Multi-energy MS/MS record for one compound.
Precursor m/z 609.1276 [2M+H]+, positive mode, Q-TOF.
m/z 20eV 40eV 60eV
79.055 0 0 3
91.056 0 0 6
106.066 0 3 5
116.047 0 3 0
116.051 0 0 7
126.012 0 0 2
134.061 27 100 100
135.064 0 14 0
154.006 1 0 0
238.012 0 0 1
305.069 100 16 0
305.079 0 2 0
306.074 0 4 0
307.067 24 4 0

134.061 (C8H8NO+) becomes the base peak at high energy, while 305.069 (C15H14ClN2O3+) holds that role at low energy.
Give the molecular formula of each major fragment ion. 305.069 C15H14ClN2O3+, 134.061 C8H8NO+
Determine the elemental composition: C15H13ClN2O3
What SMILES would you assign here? CNc1ccccc1C(=O)Nc1ccc(Cl)c(C(=O)O)c1
